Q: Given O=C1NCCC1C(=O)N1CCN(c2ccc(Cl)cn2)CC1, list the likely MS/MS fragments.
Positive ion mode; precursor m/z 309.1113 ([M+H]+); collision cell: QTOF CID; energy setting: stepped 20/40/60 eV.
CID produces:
BIG PEAKS, 30-100%:
155.038 [C7H8ClN2+], 198.080 [C9H13ClN3+]
MID-SIZE PEAKS, 5-30%:
111.995 [C5H3ClN+], 309.112 [C14H18ClN4O2+]
SMALL PEAKS, 0-5%:
111.056 [C5H7N2O+], 112.040 [C5H6NO2+], 119.061 [C7H7N2+], 129.022 [C5H6ClN2+], 155.082 [C7H11N2O2+], 181.053 [C9H10ClN2+]
